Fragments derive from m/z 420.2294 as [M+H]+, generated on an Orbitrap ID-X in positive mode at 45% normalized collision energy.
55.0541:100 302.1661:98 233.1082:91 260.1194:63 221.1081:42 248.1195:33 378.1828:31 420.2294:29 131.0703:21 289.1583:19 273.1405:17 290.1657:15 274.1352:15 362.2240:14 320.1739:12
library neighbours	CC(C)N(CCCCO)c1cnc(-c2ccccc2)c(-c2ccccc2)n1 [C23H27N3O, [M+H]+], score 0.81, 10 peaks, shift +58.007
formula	C25H29N3O3
fragments	378.1828 C22H24N3O3+, 302.1661 C20H20N3+, 260.1194 C17H14N3+, 248.1195 C16H14N3+, 233.1082 C16H13N2+, 221.1081 C15H13N2+, 131.0703 C6H11O3+, 55.0541 C4H7+
rdbe	13
smiles	CC(C)N(CCCCOCC(=O)O)c1cnc(-c2ccccc2)c(-c2ccccc2)n1
